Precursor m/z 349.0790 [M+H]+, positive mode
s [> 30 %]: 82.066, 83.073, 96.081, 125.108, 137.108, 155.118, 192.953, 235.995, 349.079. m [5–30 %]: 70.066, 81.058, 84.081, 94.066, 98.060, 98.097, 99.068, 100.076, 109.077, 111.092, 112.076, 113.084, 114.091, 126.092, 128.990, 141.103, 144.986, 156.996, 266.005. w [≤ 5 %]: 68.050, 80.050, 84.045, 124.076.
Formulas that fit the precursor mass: C14H15ClF6O (+0.5 ppm), C14H18ClFN2O3S (+1.9 ppm), C11H16ClF3N2O5 (+5.0 ppm); 119 CHNOPSFCl formulas within 10 ppm
What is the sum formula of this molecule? C14H18ClFN2O3S
Detected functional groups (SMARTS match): tertiary amine, sulfonamide, benzene ring, piperidine, morpholine, aryl fluoride, aryl chloride
Which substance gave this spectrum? 4-(2-chloro-6-fluorobenzenesulfonyl)-6-methyl-octahydro-2H-pyrido[4,3-b][1,4]oxazine
Deduced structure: CN1CCC2OCCN(S(=O)(=O)c3c(F)cccc3Cl)C2C1
Instrument: Bruker timsTOF Pro 2
Which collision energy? 40 eV
Collision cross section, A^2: 174.9
